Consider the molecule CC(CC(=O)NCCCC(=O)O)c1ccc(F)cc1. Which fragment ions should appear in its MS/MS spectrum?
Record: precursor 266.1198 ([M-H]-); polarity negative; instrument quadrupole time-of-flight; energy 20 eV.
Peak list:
strong (>30%): 102.057 [C4H8NO2-] 266.120 [C14H17FNO3-]
medium (5-30%): 163.057 [C10H8FO-] 180.083 [C10H11FNO-] 222.130 [C13H17FNO-] 248.110 [C14H15FNO2-]
weak (<5%): 148.033 [C9H5FO-]
CCS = 162.8
